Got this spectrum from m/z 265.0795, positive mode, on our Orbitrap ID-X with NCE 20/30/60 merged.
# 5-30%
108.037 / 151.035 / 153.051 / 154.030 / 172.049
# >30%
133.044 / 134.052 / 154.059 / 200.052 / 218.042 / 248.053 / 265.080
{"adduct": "[M+H]+", "formula": "C10H11F3N2O3", "smiles": "CC(N)(c1cc([N+](=O)[O-])ccc1F)C(F)(F)CO"}
